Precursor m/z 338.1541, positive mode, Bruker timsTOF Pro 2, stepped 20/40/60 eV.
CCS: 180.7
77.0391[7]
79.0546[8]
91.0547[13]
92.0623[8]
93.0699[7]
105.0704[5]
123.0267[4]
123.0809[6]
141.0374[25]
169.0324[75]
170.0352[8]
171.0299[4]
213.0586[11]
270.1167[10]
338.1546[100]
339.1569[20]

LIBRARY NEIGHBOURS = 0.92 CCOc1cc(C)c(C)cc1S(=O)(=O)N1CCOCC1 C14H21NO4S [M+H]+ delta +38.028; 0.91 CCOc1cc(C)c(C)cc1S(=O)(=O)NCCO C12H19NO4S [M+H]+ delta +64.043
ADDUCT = [M+H]+
NEUTRAL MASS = 337.1460
FORMULA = C16H23N3O3S
PRECURSOR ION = C16H24N3O3S+
FRAGMENTS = 270.1167 C13H20NO3S+, 213.0586 C10H13O3S+, 169.0324 C8H9O2S+, 141.0374 C7H9OS+, 91.0547 C7H7+
GROUPS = sulfonamide, benzene ring, imidazole
SMILES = CCOc1cc(C)c(C)cc1S(=O)(=O)NCCCn1ccnc1
